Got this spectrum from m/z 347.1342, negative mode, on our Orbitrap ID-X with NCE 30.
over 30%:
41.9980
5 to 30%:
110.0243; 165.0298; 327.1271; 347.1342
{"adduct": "[M-H]-", "neutral_mass": "348.1409", "formula": "C14H19F3N4O3", "precursor_ion": "C14H18F3N4O3-", "diagnostic_ions": "41.9980 = cyanate", "smiles": "CC1CN(C(=O)NCc2ccc(C(N)=O)o2)CCN1CC(F)(F)F"}
